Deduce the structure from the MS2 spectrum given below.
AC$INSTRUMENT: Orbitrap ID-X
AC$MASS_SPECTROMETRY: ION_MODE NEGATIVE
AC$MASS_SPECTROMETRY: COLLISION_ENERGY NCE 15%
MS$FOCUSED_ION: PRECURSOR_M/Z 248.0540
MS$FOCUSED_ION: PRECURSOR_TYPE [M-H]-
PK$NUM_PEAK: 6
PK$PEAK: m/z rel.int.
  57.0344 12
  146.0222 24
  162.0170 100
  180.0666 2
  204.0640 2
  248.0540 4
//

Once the [M-H]- adduct is accounted for, M = 248.0540 + 1.0073 = 249.0613 Da.
formula_candidates=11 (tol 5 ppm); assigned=C10H10F3NO3; error=0.0 ppm; rdbe=5
Fragment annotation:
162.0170 C6H3F3NO-, loss of C4H6O2
146.0222 C6H3F3N-, loss of C4H6O3
57.0344 C3H5O-, loss of C7H4F3NO2
Interpreted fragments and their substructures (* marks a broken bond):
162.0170 *Oc1nc(C(F)(F)F)ccc1*
146.0222 *c1ccc(C(F)(F)F)nc1*
57.0344 *OC(C)C
Best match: CC(C)Oc1nc(C(F)(F)F)ccc1C(=O)O [C10H10F3NO3]
